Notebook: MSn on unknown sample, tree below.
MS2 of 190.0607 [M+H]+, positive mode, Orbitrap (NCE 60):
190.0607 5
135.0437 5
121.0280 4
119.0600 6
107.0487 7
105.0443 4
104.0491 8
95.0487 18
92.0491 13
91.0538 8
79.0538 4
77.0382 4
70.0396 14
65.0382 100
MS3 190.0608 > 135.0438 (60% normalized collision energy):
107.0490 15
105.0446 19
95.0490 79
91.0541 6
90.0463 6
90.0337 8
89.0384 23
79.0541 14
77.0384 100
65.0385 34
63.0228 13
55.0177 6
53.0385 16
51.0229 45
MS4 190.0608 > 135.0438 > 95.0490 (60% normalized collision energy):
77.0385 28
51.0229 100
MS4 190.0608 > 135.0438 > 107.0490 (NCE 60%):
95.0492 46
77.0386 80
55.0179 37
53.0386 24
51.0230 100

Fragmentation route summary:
C9H8N3O2+ -(CHN3)-> C8H7O2+ -(C2O)-> C6H7O+
C9H8N3O2+ -(CHN3)-> C8H7O2+ -(CO)-> C7H7O+
Anyone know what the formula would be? C9H7N3O2. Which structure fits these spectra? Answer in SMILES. c1cc(C(=O)O)ccc1-n1cncn1.
